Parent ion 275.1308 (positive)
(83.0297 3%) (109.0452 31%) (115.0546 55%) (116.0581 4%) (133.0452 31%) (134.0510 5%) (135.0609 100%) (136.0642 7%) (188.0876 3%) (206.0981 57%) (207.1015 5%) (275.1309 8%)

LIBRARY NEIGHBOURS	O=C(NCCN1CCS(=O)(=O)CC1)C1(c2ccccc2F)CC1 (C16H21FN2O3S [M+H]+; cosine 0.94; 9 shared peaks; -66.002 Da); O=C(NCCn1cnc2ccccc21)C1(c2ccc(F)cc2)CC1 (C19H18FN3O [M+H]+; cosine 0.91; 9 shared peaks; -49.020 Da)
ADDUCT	[M+H]+
NEUTRAL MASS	274.1230
CANDIDATE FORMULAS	C14H15FN4O (+1.9 ppm), C13H19FO5 (+6.8 ppm), C11H21F3O2S (+7.6 ppm); 21 CHNOPSFCl formulas within 10 ppm
FORMULA	C14H15FN4O
GROUPS	amide; benzene ring; aryl fluoride
SMILES	O=C(CCn1ccnn1)NC1CC1c1cccc(F)c1
INSTRUMENT	Bruker timsTOF Pro 2
COLLISION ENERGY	20/40/60 eV combined
CCS	172.1
